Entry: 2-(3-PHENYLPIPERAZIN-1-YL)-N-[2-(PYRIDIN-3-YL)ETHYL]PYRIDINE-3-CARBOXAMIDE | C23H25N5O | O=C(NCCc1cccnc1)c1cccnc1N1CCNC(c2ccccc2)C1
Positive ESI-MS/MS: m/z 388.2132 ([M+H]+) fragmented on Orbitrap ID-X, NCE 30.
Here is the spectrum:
mz|Abund|assignment
388.212|28|C23H26N5O+
345.171|9|C21H21N4O+
310.166|17|C17H20N5O+
269.140|100|C15H17N4O+
266.129|54|C16H16N3O+
251.129|3|C15H15N4+
165.066|13|
164.082|3|C8H10N3O+
